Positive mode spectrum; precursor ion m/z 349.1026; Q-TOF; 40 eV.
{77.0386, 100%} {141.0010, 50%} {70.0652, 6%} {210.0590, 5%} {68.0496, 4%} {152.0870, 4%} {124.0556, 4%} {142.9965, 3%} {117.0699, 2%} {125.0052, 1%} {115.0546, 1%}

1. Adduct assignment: [M+H]+
2. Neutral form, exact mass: 348.0944
3. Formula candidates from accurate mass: C17H17FN2O3S (+2.7 ppm), C13H16N8S2 (+4.0 ppm), C15H19F2O5P (+4.3 ppm), C19H15F3O3 (-5.8 ppm); 108 CHNOPSFCl formulas within 10 ppm
4. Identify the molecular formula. C17H17FN2O3S
5. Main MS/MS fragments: 141.0010 C6H5O2S+, 124.0556 C7H7FN+, 77.0386 C6H5+, 70.0652 C4H8N+, 68.0496 C4H6N+
6. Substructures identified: amide, sulfonamide, benzene ring, aryl fluoride
7. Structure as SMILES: C(C(=O)Nc1cccc(F)c1)N(CC=C)S(=O)(=O)c1ccccc1
